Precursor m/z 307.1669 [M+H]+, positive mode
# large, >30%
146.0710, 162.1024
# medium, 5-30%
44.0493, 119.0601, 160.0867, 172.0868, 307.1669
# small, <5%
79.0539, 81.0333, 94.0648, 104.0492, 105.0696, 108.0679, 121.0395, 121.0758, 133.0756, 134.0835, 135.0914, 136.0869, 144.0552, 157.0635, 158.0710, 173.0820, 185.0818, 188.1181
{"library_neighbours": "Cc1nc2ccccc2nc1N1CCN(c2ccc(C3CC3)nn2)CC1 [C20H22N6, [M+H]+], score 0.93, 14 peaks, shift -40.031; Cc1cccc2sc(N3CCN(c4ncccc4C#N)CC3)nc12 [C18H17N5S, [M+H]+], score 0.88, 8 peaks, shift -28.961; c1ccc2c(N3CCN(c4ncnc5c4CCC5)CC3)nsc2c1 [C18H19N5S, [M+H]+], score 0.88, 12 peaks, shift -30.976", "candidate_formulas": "C17H18N6 (+1.1 ppm), C9H22N8O2S (+3.2 ppm), C16H22F4O (-3.4 ppm), C16H28ClFS (+3.9 ppm); 12 CHNOPSFCl formulas within 5 ppm", "formula": "C17H18N6", "fragments": "188.1181 C11H14N3+, 172.0868 C10H10N3+, 162.1024 C9H12N3+, 160.0867 C9H10N3+, 146.0710 C8H8N3+, 135.0914 C8H11N2+, 119.0601 C7H7N2+, 44.0493 C2H6N+", "groups": "nitrile; pyridine; piperazine", "smiles": "C(#N)c1ccc(N2CCN(c3ccc(C4CC4)nn3)CC2)nc1", "instrument": "Orbitrap ID-X", "collision_energy": "NCE 45%"}
